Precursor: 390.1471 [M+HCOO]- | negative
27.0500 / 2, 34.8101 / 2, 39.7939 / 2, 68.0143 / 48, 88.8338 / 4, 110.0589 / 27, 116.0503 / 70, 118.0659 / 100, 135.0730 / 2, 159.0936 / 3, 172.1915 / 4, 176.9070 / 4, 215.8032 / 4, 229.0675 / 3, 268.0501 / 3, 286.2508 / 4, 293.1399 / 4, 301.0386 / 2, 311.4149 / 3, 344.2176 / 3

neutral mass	345.1489
formula	C18H20FN3O3
smiles	O=C(NCCc1ccccc1F)C1CCN(C(=O)c2ccon2)CC1
instrument	Bruker timsTOF Pro 2
collision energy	40 eV
ccs	192.3
